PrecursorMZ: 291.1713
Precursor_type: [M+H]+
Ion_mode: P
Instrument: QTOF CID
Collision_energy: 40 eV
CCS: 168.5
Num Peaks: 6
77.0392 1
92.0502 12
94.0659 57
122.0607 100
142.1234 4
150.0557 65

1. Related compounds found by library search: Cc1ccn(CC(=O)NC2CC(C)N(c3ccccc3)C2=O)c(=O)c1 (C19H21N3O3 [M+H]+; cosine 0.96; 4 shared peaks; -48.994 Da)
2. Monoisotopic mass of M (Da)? 290.1630
3. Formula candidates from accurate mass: C16H22N2O3 (+3.4 ppm), C16H22F4 (-6.0 ppm), C13H23F5O (-9.9 ppm); 16 CHNOPSFCl formulas within 10 ppm
4. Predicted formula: C16H22N2O3
5. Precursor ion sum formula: C16H23N2O3+
6. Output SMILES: Cc1ccn(CC(=O)N2CCC3(CCCOC3)C2)c(=O)c1
